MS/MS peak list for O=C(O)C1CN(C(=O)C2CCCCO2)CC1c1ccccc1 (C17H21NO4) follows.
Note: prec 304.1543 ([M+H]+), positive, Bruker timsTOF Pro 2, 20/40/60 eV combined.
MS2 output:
304.1552 100 C17H22NO4+
286.1443 3 C17H20NO3+
192.1022 67 C11H14NO2+
174.0922 16 C11H12NO+
145.0654 9 C10H9O+
129.0702 8 C10H9+
128.0619 4 C10H8+
127.0550 5 C10H7+
117.0699 3 C9H9+
85.0651 39 C5H9O+
Ion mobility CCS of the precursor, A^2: 171.4
